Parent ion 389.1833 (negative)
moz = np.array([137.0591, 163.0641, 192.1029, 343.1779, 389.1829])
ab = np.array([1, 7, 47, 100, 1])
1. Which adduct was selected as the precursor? [M+HCOO]-
2. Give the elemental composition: C18H24N4O3
3. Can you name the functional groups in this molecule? urea, benzene ring, pyrazole
4. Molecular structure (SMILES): c1cc2c(cc1OCC)C(NC(=O)NCc1cc(C)nn1C)CCO2
5. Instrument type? Bruker timsTOF Pro 2
6. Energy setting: 20 eV
7. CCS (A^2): 195.0
